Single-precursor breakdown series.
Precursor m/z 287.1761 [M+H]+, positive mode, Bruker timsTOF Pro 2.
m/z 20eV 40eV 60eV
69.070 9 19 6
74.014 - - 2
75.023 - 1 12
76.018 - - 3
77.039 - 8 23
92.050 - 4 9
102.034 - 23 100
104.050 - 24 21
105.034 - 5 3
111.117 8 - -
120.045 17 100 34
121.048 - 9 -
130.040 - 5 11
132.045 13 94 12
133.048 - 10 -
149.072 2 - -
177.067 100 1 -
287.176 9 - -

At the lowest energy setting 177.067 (C9H9N2O2+) is the base peak; at the highest, 102.034 (C7H4N+) is.
FRAGMENTS: 177.067 C9H9N2O2+; 132.045 C8H6NO+; 120.045 C7H6NO+; 104.050 C7H6N+; 102.034 C7H4N+; 77.039 C6H5+; 75.023 C6H3+; 69.070 C5H9+
FORMULA: C17H22N2O2
SMILES: N#Cc1ccccc1OCC(=O)NC1CCCCCCC1
